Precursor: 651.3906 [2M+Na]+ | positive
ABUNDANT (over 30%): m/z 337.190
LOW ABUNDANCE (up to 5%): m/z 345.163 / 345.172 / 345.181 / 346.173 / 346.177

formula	C19H26N2O2
fragments	337.190 C19H26N2NaO2+
instrument	Bruker timsTOF Pro 2
collision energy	20/40/60 eV combined
ccs	249.2
